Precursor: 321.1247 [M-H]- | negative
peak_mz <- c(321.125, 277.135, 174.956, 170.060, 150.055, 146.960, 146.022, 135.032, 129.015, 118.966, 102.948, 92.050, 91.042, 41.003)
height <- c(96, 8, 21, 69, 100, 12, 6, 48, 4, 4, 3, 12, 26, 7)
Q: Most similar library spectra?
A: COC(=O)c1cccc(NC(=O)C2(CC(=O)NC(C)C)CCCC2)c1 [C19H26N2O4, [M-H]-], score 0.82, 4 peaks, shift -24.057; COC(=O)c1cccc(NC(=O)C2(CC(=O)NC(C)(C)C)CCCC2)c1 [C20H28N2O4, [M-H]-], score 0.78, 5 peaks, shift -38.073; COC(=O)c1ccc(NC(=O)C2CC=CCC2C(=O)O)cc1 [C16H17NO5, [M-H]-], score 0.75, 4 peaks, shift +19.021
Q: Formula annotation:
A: C19H18N2O3
Q: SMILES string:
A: O=C(CCc1cccc2[nH]ccc12)Nc1cccc(C(=O)OC)c1
Q: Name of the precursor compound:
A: METHYL 3-[3-(1H-INDOL-4-YL)PROPANAMIDO]BENZOATE
Q: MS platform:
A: Orbitrap ID-X
Q: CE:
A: stepped or merged NCE 20/45/60
